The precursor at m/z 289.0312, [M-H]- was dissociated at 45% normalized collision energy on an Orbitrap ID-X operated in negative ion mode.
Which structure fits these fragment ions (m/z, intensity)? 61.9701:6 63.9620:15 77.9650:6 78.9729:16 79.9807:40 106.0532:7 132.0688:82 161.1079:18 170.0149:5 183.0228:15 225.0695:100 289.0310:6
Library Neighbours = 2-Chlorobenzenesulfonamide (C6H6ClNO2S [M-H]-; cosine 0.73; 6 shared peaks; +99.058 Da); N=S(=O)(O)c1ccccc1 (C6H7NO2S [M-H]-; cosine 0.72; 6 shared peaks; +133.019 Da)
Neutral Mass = 290.0395
Candidate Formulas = C11H13ClFN2O2P (-0.8 ppm), C10H8F6O3 (+2.5 ppm), C10H14N2O4S2 (-3.5 ppm), C8H14ClF2N2O3P (-4.8 ppm); 32 CHNOPSFCl formulas within 5 ppm
Formula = C10H14N2O4S2
Fragments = 225.0695 C10H13N2O2S-; 79.9807 H2NO2S-; 78.9729 HNO2S-
Class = Benzenoids > Benzene and substituted derivatives > Sulfanilides
Smiles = NS(=O)(=O)c1ccc(N2CCCCS2(=O)=O)cc1
Name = sultiame
